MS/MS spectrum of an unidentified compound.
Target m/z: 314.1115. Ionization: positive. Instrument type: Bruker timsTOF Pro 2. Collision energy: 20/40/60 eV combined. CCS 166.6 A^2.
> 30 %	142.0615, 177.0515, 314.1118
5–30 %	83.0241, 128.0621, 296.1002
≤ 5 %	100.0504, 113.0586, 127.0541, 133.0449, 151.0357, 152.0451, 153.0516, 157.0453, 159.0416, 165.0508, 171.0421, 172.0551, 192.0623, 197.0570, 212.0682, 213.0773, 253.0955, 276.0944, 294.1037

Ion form [M+H]+; neutral M computed as 314.1115 - 1.0073 = 313.1042.
Even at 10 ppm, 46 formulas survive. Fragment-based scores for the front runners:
C9H20FN5O2S2 -0.1 ppm, 98%
C9H20N3O7P +1.1 ppm, 97%
C14H14F3N3O2 +1.3 ppm, 99%
C12H11N9O2 +2.1 ppm, 97%
C14H17F2N3OS -5.8 ppm, 98%
C14H14F3N3O2 and C9H20FN5O2S2 explain the fragments about equally well. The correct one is C14H14F3N3O2 (+1.3 ppm, RDBE 8).
Fragment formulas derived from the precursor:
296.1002 C14H13F3N3O+, loss of water (H2O)
212.0682 C11H9F3N+, loss of C3H6N2O2
177.0515 C11H7F2+, loss of C3H8FN3O2
142.0615 C5H8N3O2+, loss of C9H7F3
83.0241 C3H3N2O+, loss of C11H12F3NO
Which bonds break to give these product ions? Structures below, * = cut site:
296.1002 *C1CC(c2cccc(C(F)(F)F)c2)N(c2nnc(C)o2)C1
212.0682 *C1CC(c2cccc(C(F)(F)F)c2)N(*)C1
142.0615 *C(O)CN(*)c1nnc(C)o1
83.0241 *c1nnc(C)o1
Our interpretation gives 1-(5-methyl-1,3,4-oxadiazol-2-yl)-5-[3-(trifluoromethyl)phenyl]pyrrolidin-3-ol (C14H14F3N3O2): Cc1nnc(N2CC(O)CC2c2cccc(C(F)(F)F)c2)o1
